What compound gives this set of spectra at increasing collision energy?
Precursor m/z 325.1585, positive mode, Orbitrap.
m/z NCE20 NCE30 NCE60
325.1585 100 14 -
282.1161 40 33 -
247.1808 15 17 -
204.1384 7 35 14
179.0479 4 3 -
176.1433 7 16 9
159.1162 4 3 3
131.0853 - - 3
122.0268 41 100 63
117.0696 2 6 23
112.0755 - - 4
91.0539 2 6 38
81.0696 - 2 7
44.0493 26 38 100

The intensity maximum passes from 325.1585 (C16H25N2O3S+) at low energy to 44.0493 (C2H6N+) at high energy.
Q: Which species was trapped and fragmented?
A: [M+H]+
Q: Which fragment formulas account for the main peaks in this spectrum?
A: 282.1161 C14H20NO3S+; 247.1808 C15H23N2O+; 204.1384 C13H18NO+; 176.1433 C12H18N+; 122.0268 C3H8NO2S+; 117.0696 C9H9+; 91.0539 C7H7+; 44.0493 C2H6N+
Q: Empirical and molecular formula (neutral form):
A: C16H24N2O3S
Q: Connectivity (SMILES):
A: CS(=O)(=O)N(C)CC(=O)N1CCCCC(c2ccccc2)C1
